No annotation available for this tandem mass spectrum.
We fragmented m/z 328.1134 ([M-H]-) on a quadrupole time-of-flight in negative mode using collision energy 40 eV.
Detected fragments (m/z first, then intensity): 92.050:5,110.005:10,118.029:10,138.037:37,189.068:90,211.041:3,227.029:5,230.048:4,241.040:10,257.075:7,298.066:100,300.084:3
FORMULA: C17H19N3O2S
SMILES: CC(=O)NCc1ccc(NC(=O)c2ccc(SCC)nc2)cc1
